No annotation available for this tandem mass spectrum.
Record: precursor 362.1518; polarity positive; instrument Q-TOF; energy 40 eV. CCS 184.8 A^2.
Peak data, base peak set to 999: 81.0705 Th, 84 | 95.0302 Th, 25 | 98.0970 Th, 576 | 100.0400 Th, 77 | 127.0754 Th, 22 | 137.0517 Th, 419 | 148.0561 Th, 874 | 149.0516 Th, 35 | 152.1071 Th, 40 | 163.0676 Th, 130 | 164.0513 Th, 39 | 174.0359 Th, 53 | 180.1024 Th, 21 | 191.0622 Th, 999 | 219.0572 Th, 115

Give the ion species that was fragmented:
[M+H]+
Proposed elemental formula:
C18H20FN3O4
Report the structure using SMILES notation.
O=C(CCc1nc(-c2ccc(F)cc2)no1)NC1(C(=O)O)CCCCC1
